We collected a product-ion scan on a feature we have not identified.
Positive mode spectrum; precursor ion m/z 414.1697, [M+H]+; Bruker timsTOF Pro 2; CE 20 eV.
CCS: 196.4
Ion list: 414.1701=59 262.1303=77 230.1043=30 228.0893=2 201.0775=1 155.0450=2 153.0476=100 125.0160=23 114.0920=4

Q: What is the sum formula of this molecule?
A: C21H24ClN5O2
Q: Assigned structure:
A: CCC(c1ccc(Cl)cc1)N1CCC(OC)(c2nc(-c3cnccn3)no2)CC1
Q: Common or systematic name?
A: 2-(5-{1-[1-(4-chlorophenyl)propyl]-4-methoxypiperidin-4-yl}-1,2,4-oxadiazol-3-yl)pyrazine
